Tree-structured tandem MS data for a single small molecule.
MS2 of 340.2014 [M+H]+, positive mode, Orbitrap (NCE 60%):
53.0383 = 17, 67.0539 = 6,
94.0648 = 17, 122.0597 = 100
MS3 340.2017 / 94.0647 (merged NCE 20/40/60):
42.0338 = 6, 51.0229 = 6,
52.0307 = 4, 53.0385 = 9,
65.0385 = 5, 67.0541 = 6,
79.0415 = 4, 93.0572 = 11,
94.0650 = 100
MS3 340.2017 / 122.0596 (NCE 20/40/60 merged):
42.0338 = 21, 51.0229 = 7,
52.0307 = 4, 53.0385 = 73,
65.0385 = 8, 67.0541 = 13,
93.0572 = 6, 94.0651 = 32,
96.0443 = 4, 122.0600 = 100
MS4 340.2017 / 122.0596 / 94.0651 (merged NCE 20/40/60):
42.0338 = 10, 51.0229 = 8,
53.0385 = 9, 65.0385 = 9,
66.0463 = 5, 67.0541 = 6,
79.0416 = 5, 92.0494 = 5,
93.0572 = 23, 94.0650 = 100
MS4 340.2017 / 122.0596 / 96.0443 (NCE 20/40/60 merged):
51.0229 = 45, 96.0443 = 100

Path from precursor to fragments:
C20H26N3O2+, minus C14H18N2O2 gives C6H8N+
C20H26N3O2+, minus C13H18N2O gives C7H8NO+, minus CO gives C6H8N+
C20H26N3O2+, minus C13H18N2O gives C7H8NO+, minus C2H2 gives C5H6NO+
Which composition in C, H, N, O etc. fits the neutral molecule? C20H25N3O2
Please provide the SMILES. COc1ccc(CN2CCN(C(=O)CCc3ccccc3)CC2)cn1
Proposed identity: 1-{4-[(6-METHOXYPYRIDIN-3-YL)METHYL]PIPERAZIN-1-YL}-3-PHENYLPROPAN-1-ONE
